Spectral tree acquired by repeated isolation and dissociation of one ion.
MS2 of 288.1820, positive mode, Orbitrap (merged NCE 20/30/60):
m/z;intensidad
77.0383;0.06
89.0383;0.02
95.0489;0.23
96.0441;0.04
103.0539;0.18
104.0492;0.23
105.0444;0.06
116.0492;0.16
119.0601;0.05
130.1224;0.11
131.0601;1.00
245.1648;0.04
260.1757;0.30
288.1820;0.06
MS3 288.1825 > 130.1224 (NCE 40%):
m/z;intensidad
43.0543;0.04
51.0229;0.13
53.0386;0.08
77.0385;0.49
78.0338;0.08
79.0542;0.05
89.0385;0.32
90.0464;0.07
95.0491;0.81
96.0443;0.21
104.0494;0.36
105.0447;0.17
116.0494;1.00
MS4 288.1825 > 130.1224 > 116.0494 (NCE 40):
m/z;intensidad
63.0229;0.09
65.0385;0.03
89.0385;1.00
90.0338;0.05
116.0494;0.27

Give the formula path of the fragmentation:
C15H22N5O+ -(C8H6N4)-> C7H16NO+
{"adduct": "[M+H]+", "formula": "C15H21N5O", "smiles": "CCCC(C)CC(=O)NCc1ccc(-c2nn[nH]n2)cc1"}
